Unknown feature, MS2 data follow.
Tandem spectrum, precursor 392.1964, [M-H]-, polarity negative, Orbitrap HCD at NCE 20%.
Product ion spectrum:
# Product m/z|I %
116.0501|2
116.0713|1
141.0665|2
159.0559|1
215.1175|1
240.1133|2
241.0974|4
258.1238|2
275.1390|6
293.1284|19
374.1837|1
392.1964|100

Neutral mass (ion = [M-H]-): 392.1964 + 1.0073 = 393.2037 Da.
29 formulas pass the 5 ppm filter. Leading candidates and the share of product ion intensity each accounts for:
C16H24FN9O2 -0.1 ppm, 84%
C17H28N7O2P -1.4 ppm, 83%
C13H25F2N9O3 -3.0 ppm, 96%
C23H27N3O3 -4.0 ppm, 97%
C14H29FN7O3P -4.3 ppm, 88%
Fragment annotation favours C23H27N3O3, with a -4.0 ppm error and RDBE of 12.
Fragments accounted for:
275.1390 C15H19N2O3-, loss of C8H7N
241.0974 C14H13N2O2-, loss of C9H13NO
The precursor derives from EiM08-08651 (C23H27N3O3), SMILES COc1ccc(CCNC(=O)C(NC(=O)c2cc3ccccc3[nH]2)C(C)C)cc1.
Q: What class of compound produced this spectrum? Organic acids and derivatives / Carboxylic acids and derivatives
